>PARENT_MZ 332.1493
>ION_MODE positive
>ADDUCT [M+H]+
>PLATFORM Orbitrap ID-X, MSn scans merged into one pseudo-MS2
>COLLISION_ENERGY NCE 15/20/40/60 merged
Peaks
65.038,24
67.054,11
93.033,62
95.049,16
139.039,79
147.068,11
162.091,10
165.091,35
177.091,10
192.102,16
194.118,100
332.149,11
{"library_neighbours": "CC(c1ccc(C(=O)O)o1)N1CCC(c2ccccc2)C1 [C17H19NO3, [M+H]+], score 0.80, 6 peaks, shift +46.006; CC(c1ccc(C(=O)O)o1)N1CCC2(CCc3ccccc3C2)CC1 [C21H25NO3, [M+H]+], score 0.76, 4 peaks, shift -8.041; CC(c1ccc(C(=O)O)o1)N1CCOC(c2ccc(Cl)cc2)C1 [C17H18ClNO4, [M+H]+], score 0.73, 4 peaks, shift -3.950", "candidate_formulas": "C18H21NO5 (+0.2 ppm), C19H17N5O (-3.9 ppm), C11H19ClFN9 (-4.8 ppm); 22 CHNOPSFCl formulas within 5 ppm", "formula": "C18H21NO5", "precursor_ion": "C18H22NO5+", "groups": "carboxylic acid; methoxy; tertiary amine; benzene ring; furan", "smiles": "c1cc(C(=O)O)oc1C(C)N1CCc2cc(OC)c(OC)cc2C1"}
